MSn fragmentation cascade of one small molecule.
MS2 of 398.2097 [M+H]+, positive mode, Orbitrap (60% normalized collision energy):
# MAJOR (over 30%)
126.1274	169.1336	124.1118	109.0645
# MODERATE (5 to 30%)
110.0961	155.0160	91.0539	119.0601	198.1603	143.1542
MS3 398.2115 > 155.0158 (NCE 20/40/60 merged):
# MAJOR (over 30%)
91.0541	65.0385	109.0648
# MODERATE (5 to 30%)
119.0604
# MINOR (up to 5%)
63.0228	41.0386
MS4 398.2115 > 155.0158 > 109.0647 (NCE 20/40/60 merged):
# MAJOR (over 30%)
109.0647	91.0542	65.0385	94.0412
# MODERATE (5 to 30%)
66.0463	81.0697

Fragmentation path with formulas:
C19H32N3O4S+ -(C12H25N3O2)-> C7H7O2S+
{"formula": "C19H31N3O4S", "smiles": "Cc1ccc(S(=O)(=O)NC(C(=O)NCC2(C)CCN(C)CC2)C(C)O)cc1"}
